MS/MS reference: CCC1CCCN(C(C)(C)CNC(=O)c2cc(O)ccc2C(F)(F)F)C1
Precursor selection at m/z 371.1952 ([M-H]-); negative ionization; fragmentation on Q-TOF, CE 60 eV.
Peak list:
160.0143 100
196.0212 49
117.0473 16
211.0548 16
